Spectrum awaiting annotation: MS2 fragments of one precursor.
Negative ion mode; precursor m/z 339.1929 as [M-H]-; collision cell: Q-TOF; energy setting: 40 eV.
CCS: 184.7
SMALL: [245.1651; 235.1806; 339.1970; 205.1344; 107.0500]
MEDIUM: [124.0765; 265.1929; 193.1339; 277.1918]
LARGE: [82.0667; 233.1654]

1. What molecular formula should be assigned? C17H28N2O5
2. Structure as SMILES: COCCC1(C(=O)N2CCN(C3(C(=O)O)CCOC3)CC2)CCC1
